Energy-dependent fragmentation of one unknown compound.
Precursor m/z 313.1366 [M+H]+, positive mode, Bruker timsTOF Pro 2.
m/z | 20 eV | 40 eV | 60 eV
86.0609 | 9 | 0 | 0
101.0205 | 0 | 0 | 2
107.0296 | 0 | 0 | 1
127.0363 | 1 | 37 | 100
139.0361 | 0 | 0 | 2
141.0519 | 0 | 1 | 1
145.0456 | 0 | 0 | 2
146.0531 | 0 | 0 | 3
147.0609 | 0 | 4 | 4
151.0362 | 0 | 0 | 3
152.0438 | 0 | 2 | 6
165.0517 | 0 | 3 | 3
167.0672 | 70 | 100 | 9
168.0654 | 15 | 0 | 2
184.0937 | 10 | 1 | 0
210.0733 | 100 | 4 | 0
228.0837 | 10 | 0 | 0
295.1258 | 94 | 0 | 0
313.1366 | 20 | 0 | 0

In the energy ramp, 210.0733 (C11H10F2NO+) starts as the base peak and 127.0363 (C7H5F2+) ends as it.
{"formula": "C15H18F2N2O3", "smiles": "CC(CNC(=O)N1CCc2c(F)cc(F)cc2C1C)C(=O)O"}
